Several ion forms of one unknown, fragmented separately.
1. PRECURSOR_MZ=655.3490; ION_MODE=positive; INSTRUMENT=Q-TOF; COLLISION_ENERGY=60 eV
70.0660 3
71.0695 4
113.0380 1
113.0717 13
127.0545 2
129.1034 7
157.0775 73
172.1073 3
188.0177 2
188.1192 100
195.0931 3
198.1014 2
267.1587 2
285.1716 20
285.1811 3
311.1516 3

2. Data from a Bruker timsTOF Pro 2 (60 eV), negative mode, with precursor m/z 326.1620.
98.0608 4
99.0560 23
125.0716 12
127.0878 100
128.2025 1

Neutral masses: 327.1709 from 655.3490 as [2M+H]+, 327.1693 from 326.1620 as [M-H]-.
Q: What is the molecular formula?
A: C17H21N5O2
Q: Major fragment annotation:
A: from the [M-H]- precursor, 127.0878 C6H11N2O-, 125.0716 C6H9N2O-, 99.0560 C4H7N2O-, 98.0608 C5H8NO-
Q: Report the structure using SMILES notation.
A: CN(Cc1cc(-c2ccccc2)[nH]n1)C(=O)C1CCCN1C(N)=O
